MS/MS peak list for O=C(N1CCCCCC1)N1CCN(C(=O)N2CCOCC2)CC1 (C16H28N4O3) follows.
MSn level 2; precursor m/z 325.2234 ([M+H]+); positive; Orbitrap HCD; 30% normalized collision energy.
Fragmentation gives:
  55.054;0.04 C4H7+
  83.085;0.07 C6H11+
  98.096;0.05 C6H12N+
  126.091;1.00 C7H12NO+
  238.155;0.03 C12H20N3O2+
  325.223;0.06 C16H29N4O3+
